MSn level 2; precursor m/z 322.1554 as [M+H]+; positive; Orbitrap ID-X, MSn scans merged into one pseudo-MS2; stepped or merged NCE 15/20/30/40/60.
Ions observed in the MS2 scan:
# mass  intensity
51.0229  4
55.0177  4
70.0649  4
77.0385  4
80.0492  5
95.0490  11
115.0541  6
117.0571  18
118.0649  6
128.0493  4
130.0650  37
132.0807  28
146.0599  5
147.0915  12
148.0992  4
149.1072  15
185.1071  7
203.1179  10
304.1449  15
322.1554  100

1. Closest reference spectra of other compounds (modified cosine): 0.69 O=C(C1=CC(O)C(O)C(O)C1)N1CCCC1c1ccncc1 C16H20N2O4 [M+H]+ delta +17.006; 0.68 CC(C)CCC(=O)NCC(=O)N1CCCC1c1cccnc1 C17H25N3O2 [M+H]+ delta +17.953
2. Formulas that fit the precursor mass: C19H19N3O2 (+1.2 ppm), C14H20ClN7 (+3.9 ppm), C17H24NO3P (-3.9 ppm), C18H24ClNO2 (-4.5 ppm); 18 CHNOPSFCl formulas within 5 ppm
3. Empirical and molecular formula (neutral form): C19H19N3O2
4. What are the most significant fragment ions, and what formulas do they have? 132.0807 C9H10N+, 130.0650 C9H8N+, 117.0571 C8H7N+
5. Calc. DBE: 12
6. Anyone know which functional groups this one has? amide, benzene ring, pyridine, pyrrolidine
7. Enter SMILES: O=C(C1CC(c2ccccc2)=NO1)N1CCCC1c1cccnc1
